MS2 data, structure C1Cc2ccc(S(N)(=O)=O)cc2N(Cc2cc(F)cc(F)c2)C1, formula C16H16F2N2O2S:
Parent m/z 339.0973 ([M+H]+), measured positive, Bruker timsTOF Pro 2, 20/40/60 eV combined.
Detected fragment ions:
m/z: 339.099; 259.118; 258.110; 230.079; 212.062; 211.055; 147.093; 132.081; 131.073; 130.066; 127.036; 117.058
Int.: 174; 242; 80; 29; 999; 523; 26; 214; 104; 159; 146; 86
Ion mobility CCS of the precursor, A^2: 175.6
